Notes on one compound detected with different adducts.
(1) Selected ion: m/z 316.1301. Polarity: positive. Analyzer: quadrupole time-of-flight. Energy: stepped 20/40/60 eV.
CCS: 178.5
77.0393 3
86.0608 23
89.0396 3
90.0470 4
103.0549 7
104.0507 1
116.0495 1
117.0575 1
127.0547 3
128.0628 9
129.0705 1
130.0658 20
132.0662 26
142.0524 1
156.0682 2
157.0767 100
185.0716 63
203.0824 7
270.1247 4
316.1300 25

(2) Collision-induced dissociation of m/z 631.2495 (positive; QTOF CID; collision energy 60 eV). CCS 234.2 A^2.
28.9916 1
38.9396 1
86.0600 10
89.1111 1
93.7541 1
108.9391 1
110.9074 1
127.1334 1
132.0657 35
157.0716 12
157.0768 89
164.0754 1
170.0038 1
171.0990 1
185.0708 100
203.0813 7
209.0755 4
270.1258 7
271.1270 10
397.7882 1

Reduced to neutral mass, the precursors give 315.1228 from 316.1301 as [M+H]+, 315.1211 from 631.2495 as [2M+H]+.
Molecular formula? C16H17N3O4
Can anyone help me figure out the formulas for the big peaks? from the [M+H]+ precursor, 185.0716 C11H9N2O+, 157.0767 C10H9N2+, 132.0662 C5H10NO3+, 130.0658 C9H8N+, 86.0608 C4H8NO+
Best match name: 4-{2-[4-(1H-pyrazol-1-yl)phenyl]acetyl}morpholine-3-carboxylic acid
Canonical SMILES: O=C(O)C1COCCN1C(=O)Cc1ccc(-n2cccn2)cc1
